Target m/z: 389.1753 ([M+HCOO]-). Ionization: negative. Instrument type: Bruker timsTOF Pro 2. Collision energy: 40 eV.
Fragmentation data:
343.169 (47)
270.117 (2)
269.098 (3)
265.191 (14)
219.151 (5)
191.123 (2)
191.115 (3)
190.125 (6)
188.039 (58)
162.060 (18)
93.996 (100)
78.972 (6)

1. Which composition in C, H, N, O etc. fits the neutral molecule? C16H28N2O4S
2. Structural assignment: CCOC1CC(NC(=O)C2CCN(S(C)(=O)=O)CC2)C12CCC2
